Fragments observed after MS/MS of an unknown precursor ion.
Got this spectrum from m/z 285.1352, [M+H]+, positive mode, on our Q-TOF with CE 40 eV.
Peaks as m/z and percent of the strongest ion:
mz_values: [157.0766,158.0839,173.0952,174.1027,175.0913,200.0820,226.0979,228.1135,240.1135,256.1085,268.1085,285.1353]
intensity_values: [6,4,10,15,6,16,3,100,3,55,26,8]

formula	C15H16N4O2
smiles	Cn1ccnc1-c1cccc(NC(=O)C2CNC(=O)C2)c1
